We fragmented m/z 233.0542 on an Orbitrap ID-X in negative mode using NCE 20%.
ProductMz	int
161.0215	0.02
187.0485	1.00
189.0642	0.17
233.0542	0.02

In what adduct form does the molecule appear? [M-H]-. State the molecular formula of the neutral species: C9H9F3N2O2. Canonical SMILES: O=C(O)c1c(C(F)(F)F)nc2n1CCCC2.
